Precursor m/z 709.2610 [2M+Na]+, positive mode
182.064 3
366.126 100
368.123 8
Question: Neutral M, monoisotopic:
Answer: 343.1354
Question: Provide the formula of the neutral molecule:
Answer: C18H21N3O2S
Question: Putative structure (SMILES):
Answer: CC(C)N(C)C(=O)C1CSCN1C(=O)c1ccc2ccccc2n1
Question: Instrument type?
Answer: Bruker timsTOF Pro 2
Question: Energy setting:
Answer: 60 eV
Question: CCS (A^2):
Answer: 248.7
